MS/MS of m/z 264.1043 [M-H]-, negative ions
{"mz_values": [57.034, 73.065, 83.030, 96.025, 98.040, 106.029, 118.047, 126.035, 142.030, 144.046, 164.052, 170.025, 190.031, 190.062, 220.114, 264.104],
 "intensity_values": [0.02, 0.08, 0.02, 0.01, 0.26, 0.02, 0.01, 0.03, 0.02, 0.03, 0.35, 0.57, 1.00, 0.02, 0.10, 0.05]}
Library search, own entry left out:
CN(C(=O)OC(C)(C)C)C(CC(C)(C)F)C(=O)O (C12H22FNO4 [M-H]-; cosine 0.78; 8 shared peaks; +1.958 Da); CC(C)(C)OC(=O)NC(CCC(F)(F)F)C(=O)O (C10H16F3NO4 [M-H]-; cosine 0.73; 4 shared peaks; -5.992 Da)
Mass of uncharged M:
265.1126
Formula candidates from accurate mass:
C12H18F3NS (+1.4 ppm), C10H15N7S (+2.3 ppm), C11H17F2NO4 (-3.7 ppm), C8H17FN5O2P (+4.5 ppm), C17H15NO2 (+4.9 ppm); 10 CHNOPSFCl formulas within 5 ppm
Determine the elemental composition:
C11H17F2NO4
Rings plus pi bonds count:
3
What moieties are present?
carboxylic acid, carbamate, piperidine
Resolved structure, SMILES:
CC(C)(C)OC(=O)N1CCC(F)(F)CC1C(=O)O
Instrument:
Orbitrap ID-X
Energy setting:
NCE 30%
